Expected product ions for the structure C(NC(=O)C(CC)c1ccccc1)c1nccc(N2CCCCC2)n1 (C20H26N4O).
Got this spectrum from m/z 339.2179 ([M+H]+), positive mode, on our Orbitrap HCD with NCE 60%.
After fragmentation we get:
      Mass  Intensity assignment
   84.0804        218    C5H10N+
   86.0595         43    C4H8NO+
   91.0538       1000      C7H7+
  105.0695        122      C8H9+
  109.0632         27    C5H7N3+
  114.0545         21
  119.0851        110     C9H11+
  164.1180         75   C9H14N3+
  176.1180         41  C10H14N3+
  177.1260        170  C10H15N3+
  193.1447        648  C10H17N4+
